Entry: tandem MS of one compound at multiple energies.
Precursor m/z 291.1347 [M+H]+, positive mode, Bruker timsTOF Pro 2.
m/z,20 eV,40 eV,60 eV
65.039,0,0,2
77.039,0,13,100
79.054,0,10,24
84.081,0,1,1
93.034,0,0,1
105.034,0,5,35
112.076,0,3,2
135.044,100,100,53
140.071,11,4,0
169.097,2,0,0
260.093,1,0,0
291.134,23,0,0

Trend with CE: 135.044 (C8H7O2+) dominant early, 77.039 (C6H5+) dominant late.
Q: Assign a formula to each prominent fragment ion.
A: 140.071 C7H10NO2+; 135.044 C8H7O2+; 105.034 C7H5O+; 79.054 C6H7+; 77.039 C6H5+
Q: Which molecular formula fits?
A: C15H18N2O4
Q: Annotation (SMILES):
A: CN1CCC(C(=O)NCc2cccc3c2OCO3)CC1=O
